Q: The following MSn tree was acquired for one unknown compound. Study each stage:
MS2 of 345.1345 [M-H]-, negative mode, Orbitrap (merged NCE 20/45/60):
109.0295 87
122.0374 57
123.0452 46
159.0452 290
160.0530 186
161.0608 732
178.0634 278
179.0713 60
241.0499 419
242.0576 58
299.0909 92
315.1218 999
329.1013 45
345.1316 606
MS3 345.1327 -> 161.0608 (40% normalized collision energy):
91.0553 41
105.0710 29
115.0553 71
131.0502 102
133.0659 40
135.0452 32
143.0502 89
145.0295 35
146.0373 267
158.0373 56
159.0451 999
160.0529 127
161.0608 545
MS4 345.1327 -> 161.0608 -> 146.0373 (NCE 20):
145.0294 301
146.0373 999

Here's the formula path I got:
C19H21O6- -(C9H12O4)-> C10H9O2- -(CH3)-> C9H6O2-
Question: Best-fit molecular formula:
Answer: C19H22O6
Question: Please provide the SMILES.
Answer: COc1cc(CC2COC(c3ccc(O)c(O)c3)C2CO)ccc1O
Question: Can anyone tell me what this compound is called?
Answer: Taxiresinol
Question: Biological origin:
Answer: Taxus wallichiana, Taxus cuspidata, Taxus baccata
